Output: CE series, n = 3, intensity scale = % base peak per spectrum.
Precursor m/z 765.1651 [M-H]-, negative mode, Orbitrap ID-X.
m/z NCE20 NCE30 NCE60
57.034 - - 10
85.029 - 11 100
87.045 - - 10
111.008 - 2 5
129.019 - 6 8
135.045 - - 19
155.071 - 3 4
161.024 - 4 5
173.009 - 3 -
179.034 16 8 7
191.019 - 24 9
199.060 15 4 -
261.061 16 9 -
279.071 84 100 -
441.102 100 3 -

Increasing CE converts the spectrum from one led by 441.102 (C19H21O12-) to one led by 85.029 (C4H5O2-).
Q: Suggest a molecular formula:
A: C37H34O18
Q: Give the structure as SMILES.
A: C(OC(=O)C=Cc1ccc(O)c(O)c1)(C(=O)O)C(OC(=O)C=Cc1ccc(O)c(O)c1)C(OC(=O)C=Cc1ccc(O)c(O)c1)C(OC(=O)C(C)C)C(=O)O
